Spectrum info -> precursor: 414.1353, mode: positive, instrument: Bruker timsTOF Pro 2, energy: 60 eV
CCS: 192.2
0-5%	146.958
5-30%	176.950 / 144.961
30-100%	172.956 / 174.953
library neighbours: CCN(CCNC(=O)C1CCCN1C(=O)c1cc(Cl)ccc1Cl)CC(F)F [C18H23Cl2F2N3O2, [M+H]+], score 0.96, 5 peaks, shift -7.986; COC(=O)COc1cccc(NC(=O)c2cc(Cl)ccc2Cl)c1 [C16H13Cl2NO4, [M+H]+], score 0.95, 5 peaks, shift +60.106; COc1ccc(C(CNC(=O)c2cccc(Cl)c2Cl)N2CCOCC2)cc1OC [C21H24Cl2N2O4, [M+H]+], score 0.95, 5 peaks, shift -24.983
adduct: [M+H]+
formula: C19H25Cl2N3O3
smiles: O=C(NCCCN1CCOCC1)C1CCCN1C(=O)c1cc(Cl)ccc1Cl
